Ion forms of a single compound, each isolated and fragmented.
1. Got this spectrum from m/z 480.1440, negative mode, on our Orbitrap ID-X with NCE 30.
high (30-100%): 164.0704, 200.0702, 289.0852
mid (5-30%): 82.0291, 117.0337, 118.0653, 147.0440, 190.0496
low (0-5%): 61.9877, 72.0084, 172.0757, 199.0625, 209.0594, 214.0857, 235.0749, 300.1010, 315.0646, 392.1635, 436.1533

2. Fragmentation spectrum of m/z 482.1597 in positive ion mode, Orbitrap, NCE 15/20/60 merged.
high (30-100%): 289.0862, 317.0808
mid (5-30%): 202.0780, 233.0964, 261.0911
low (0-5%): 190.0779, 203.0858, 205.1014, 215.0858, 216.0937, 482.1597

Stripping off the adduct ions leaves 481.1513 from 480.1440 as [M-H]-, 481.1524 from 482.1597 as [M+H]+.
1. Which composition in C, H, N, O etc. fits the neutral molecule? C29H23NO6
2. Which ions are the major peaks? from the [M+H]+ precursor, 317.0808 C20H13O4+, 289.0862 C19H13O3+, 261.0911 C18H13O2+, 233.0964 C17H13O+
3. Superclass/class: Organic acids and derivatives / Carboxylic acids and derivatives
4. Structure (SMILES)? Cc1c(CC(=O)NC(Cc2ccccc2)C(=O)O)c(=O)oc2cc3occ(-c4ccccc4)c3cc12
5. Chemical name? EiM07-29223
